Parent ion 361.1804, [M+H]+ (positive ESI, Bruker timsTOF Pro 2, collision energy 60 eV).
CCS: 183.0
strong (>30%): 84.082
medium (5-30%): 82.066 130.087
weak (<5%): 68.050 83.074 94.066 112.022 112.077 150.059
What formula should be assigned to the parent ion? C16H29N2O5S+
Which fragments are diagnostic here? 84.082 = tetrahydropyridinium (piperidine type)
Which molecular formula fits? C16H28N2O5S
Can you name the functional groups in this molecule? carboxylic acid; amide; sulfonamide; piperidine
Identify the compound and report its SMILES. CCCCS(=O)(=O)N1CCC(C(=O)N2CCCCC2C(=O)O)CC1
Compound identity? 1-[1-(butane-1-sulfonyl)piperidine-4-carbonyl]piperidine-2-carboxylic acid
